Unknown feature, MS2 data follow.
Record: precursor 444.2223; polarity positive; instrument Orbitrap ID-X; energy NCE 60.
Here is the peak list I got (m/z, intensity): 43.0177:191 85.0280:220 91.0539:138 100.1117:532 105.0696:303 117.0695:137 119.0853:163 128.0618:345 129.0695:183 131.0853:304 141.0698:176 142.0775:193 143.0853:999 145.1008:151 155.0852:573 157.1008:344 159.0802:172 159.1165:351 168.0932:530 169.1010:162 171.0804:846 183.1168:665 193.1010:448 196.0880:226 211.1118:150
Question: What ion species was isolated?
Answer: [M+NH4]+
Question: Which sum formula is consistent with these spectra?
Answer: C21H30O9
Question: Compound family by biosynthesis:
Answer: Terpenoids > Sesquiterpenoids
Question: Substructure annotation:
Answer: lactone; alcohol; glycoside
Question: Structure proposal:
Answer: C=C1C(=O)OC2C1CCC(C)(O)C1CC(OC3OC(CO)C(O)C(O)C3O)C(=C)C21
Question: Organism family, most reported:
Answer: Asteraceae
